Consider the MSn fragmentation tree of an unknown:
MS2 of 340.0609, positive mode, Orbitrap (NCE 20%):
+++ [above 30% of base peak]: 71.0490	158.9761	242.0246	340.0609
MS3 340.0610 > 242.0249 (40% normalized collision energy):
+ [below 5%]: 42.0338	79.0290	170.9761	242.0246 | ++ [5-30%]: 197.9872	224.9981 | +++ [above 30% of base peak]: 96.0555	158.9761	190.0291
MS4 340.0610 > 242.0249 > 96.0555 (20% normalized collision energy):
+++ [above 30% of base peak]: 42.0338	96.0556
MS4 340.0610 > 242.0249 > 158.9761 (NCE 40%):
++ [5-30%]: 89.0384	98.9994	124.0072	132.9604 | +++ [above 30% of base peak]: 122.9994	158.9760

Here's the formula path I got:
C15H16Cl2N3O2+ -(C5H6O2)-> C10H10Cl2N3+ -(C6H4Cl2)-> C4H6N3+
C15H16Cl2N3O2+ -(C5H6O2)-> C10H10Cl2N3+ -(C3H5N3)-> C7H5Cl2+
ADDUCT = [M+H]+
FORMULA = C15H15Cl2N3O2
SMILES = O=C(Nc1cnn(Cc2ccc(Cl)c(Cl)c2)c1)C1CCCO1
